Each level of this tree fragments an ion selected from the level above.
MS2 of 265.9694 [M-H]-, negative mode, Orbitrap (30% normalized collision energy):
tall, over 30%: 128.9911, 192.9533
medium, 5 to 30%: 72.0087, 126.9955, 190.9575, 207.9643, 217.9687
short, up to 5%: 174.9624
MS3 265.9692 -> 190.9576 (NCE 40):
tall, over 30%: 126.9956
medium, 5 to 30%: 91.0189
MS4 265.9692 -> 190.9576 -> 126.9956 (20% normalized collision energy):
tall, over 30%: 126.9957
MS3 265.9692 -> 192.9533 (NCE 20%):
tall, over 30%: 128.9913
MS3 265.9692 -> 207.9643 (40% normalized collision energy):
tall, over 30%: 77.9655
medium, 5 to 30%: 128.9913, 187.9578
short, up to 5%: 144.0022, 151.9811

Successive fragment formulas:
C8H6ClFNO4S- -(C2H3NO2)-> C6H3ClFO2S-
C8H6ClFNO4S- -(C2H2O2)-> C6H4ClFNO2S-
Q: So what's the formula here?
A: C8H7ClFNO4S
Q: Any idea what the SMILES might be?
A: O=C(O)CNS(=O)(=O)c1cc(Cl)ccc1F
